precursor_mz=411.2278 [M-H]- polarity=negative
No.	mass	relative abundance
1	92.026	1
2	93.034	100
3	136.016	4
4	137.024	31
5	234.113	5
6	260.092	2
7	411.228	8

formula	C24H32N2O4
fragments	234.113 C13H16NO3-; 137.024 C7H5O3-; 136.016 C7H4O3-; 93.034 C6H5O-
class	Benzene and substituted derivatives / Benzoic acids and derivatives
smiles	O=C(NC1CCC(Oc2ccc(C(=O)O)cc2)CC1)NC12CC3CC(CC(C3)C1)C2
name	trans-AUCB
instrument	Orbitrap ID-X
collision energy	45% (normalized)
